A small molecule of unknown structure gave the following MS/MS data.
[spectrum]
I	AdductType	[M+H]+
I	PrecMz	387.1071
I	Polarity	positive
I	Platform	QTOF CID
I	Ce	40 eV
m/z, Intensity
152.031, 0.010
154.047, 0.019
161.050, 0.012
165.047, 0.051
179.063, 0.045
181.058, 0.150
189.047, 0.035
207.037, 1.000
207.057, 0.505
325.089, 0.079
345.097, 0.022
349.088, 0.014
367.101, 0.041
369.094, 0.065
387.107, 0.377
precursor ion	C19H14F3N4O2+
neutral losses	H2O (water) to 369.094
formula	C19H13F3N4O2
rdbe	14
groups	amide; lactam; benzene ring; pyrazole; aryl fluoride
smiles	O=C1CCc2cc(NC(=O)c3ccn(-c4ccc(F)cc4F)n3)c(F)cc2N1
